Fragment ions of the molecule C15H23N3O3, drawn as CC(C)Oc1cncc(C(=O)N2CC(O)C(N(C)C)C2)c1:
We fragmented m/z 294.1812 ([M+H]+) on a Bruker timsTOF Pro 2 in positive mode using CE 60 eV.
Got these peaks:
Mass|norm. int. [%]
76.018|10
94.029|100
96.044|4
122.024|8
124.039|4
151.051|2
CCS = 176.2
